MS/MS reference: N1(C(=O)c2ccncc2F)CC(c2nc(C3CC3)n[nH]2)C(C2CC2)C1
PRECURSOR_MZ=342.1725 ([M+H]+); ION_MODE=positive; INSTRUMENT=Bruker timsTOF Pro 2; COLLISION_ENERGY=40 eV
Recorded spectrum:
x=124.020 y=1.00
x=190.134 y=0.32
x=96.025 y=0.20
x=202.135 y=0.18
x=189.115 y=0.15
x=174.103 y=0.09
x=148.088 y=0.08
x=136.088 y=0.08
x=110.072 y=0.08
x=122.072 y=0.05
x=187.111 y=0.05
x=160.088 y=0.05
x=186.103 y=0.05
x=123.080 y=0.04
x=203.133 y=0.04
x=342.173 y=0.03
x=188.119 y=0.03
x=161.095 y=0.03
x=76.019 y=0.02
CCS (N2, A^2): 179.2
